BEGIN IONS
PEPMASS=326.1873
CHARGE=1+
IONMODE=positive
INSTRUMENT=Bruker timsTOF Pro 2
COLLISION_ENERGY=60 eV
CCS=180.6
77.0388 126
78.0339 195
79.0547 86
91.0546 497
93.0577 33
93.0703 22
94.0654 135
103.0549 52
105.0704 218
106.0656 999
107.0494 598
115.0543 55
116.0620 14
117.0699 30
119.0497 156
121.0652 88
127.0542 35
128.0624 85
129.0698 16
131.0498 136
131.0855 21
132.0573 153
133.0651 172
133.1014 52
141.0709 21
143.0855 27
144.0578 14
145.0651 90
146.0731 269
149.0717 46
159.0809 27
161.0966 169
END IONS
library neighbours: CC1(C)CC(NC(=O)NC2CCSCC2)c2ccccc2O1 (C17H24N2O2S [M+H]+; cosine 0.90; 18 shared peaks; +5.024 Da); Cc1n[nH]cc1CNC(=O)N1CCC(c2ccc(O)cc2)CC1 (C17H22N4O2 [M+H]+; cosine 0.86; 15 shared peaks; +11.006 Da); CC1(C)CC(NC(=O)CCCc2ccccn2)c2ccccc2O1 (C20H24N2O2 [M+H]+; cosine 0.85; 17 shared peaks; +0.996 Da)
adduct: [M+H]+
formula: C19H23N3O2
fragments: 107.0494 C7H7O+; 106.0656 C7H8N+; 91.0546 C7H7+
smiles: CC1(C)CC(NC(=O)NCCc2ccccn2)c2ccccc2O1
name: 3-(2,2-dimethyl-3,4-dihydro-2H-1-benzopyran-4-yl)-1-[2-(pyridin-2-yl)ethyl]urea
